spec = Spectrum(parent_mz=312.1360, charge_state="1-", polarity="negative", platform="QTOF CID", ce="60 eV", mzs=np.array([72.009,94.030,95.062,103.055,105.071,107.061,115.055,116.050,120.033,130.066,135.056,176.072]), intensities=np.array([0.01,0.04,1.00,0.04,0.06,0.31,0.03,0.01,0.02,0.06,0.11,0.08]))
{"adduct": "[M-H]-", "precursor_ion": "C17H18N3O3-", "fragments": "176.072 C10H10NO2-, 135.056 C7H7N2O-, 107.061 C6H7N2-, 105.071 C8H9-, 95.062 C5H7N2-", "formula": "C17H19N3O3", "rdbe": "10", "smiles": "Cc1cc(C)n(CC(=O)N2Cc3ccccc3CC2C(=O)O)n1"}
